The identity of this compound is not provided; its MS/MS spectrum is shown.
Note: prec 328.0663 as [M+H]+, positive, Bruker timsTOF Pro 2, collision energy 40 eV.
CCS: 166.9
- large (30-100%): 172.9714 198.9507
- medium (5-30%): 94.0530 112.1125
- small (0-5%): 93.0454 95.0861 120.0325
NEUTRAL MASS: 327.0582
PRECURSOR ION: C13H19BrN3O2+
FRAGMENTS: 198.9507 C6H4BrN2O+, 172.9714 C5H6BrN2+, 112.1125 C7H14N+
FORMULA: C13H18BrN3O2
RDBE: 6
GROUPS: alcohol; urea; pyridine; aryl bromide
SMILES: CC(C)(O)CN(C(=O)Nc1ccncc1Br)C1CC1
